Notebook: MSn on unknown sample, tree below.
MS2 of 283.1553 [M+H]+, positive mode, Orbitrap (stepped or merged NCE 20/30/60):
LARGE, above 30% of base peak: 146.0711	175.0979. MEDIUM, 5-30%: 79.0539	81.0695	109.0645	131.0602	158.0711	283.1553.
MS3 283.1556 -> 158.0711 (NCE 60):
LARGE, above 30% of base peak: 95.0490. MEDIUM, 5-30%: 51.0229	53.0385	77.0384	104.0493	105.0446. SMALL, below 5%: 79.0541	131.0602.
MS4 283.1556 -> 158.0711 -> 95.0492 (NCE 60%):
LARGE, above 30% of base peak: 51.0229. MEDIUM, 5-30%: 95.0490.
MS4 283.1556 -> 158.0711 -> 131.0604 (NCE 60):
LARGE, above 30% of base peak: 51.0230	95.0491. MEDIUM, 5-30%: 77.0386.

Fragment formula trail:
C16H19N4O+ -(C7H11NO)-> C9H8N3+ -(CHN)-> C8H7N2+
formula: C16H18N4O
smiles: O=C(NCc1nncn1-c1ccccc1)C1CC12CCC2
